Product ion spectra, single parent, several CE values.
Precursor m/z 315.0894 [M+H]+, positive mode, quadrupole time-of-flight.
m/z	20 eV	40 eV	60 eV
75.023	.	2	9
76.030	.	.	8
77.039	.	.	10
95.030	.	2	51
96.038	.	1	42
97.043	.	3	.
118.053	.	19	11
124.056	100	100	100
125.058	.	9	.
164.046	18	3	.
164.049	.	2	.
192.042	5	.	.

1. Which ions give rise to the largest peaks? 164.046 C7H6N3O2+, 124.056 C7H7FN+, 118.053 C7H6N2+, 95.030 C6H4F+, 77.039 C6H5+
2. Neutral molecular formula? C15H11FN4O3
3. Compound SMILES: O=[N+]([O-])c1cccc(-c2noc(CNc3cccc(F)c3)n2)c1
4. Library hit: 3-fluoro-N-{[3-(3-nitrophenyl)-1,2,4-oxadiazol-5-yl]methyl}aniline
